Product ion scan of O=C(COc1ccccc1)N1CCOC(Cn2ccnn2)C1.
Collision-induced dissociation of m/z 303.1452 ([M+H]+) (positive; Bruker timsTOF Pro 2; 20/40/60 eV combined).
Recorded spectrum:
strong (>30%): 303.146 [C15H19N4O3+] 178.087 [C10H12NO2+] 112.076 [C6H10NO+] 107.050 [C7H7O+] 77.039 [C6H5+]
medium (5-30%): 234.113 [C13H16NO3+] 220.098 [C12H14NO3+] 204.103 [C12H14NO2+] 190.086 [C11H12NO2+] 141.079 [C5H9N4O+] 133.065 105.071 100.076 [C5H10NO+] 98.060 [C5H8NO+] 86.060 [C4H8NO+] 79.055 [C6H7+]
